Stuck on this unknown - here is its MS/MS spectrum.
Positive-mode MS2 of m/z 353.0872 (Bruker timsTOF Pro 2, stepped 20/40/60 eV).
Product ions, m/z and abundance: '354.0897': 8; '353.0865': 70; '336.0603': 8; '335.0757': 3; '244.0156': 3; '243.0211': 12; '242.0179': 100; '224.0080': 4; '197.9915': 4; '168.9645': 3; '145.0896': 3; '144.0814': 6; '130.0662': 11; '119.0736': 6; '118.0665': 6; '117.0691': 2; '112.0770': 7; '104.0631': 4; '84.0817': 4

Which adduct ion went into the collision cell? [M+H]+. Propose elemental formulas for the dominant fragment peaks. 336.0603 C16H19BrNO2+; 242.0179 C10H13BrNO+; 144.0814 C10H10N+; 130.0662 C9H8N+; 119.0736 C8H9N+; 118.0665 C8H8N+; 112.0770 C6H10NO+; 104.0631 C8H8+. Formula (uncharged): C16H21BrN2O2. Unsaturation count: 7. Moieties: amide; primary amine; benzene ring; morpholine; aryl bromide. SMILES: C1(C(=O)N2CCOC(c3ccccc3Br)C2)CCCC1N.
